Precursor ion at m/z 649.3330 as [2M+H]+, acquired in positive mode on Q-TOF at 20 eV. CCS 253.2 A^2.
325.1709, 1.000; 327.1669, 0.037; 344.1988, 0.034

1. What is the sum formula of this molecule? C15H24N4O2S
